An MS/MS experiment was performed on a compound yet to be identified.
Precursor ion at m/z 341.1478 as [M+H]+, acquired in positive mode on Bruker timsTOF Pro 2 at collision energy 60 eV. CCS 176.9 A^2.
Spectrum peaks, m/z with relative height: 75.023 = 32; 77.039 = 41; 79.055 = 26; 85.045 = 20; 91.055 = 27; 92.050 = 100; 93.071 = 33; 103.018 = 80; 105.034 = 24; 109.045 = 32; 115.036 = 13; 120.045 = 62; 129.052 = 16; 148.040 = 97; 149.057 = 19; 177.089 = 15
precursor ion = C17H20F3N2O2+
fragments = 148.040 C8H6NO2+; 92.050 C6H6N+; 77.039 C6H5+
diagnostic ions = 105.034 = benzoyl, 77.039 = phenyl
formula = C17H19F3N2O2
rdbe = 8
name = 3-[3-(2,2,2-trifluoroethyl)-8-azabicyclo[3.2.1]octane-8-carbonyl]benzamide
smiles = c1(C(=O)N2C3CCC2CC(CC(F)(F)F)C3)cccc(C(N)=O)c1
